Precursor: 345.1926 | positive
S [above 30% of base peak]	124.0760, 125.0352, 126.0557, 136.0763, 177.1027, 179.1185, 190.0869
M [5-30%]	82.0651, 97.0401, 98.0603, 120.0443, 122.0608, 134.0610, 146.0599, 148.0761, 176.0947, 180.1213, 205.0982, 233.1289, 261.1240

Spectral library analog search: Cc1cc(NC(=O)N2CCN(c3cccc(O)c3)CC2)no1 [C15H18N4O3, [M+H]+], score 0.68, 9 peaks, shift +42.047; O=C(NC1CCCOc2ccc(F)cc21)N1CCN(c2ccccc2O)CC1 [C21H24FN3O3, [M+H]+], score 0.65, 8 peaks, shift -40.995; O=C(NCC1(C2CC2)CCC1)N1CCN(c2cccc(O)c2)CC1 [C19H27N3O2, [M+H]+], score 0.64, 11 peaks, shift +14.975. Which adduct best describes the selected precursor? [M+H]+. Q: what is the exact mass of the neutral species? 344.1848. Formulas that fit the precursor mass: C10H26ClFN8O2 (+0.6 ppm), C18H24N4O3 (+1.4 ppm), C13H30F2N4S2 (-7.8 ppm); 44 CHNOPSFCl formulas within 10 ppm. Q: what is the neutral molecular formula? C18H24N4O3. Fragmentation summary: 233.1289 C13H17N2O2+; 190.0869 C11H12NO2+; 179.1185 C10H15N2O+; 177.1027 C10H13N2O+; 176.0947 C10H12N2O+; 136.0763 C8H10NO+; 125.0352 C5H5N2O2+; 124.0760 C7H10NO+. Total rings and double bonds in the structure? 9. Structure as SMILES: CC(C)c1noc(CCC(=O)N2CCN(c3ccccc3O)CC2)n1. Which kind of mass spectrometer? Bruker timsTOF Pro 2. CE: 40 eV. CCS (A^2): 181.8.
